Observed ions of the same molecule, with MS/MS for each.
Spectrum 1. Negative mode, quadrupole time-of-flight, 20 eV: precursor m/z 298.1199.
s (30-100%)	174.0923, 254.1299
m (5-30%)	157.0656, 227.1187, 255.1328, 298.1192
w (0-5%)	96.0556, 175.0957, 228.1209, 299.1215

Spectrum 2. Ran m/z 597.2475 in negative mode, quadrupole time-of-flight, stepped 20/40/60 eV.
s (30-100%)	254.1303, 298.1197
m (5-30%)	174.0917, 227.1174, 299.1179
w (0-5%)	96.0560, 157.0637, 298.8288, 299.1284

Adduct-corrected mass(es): 299.1272 from 298.1199 as [M-H]-, 299.1274 from 597.2475 as [2M-H]-.
Formula	C16H17N3O3
Fragments	from the [M-H]- precursor, 254.1299 C15H16N3O-, 174.0923 C11H12NO-, 157.0656 C11H9O-
Smiles	O=C(O)Cn1cc(NC(=O)CC2CCc3ccccc32)cn1
Name	2-{4-[2-(2,3-dihydro-1H-inden-1-yl)acetamido]-1H-pyrazol-1-yl}acetic acid
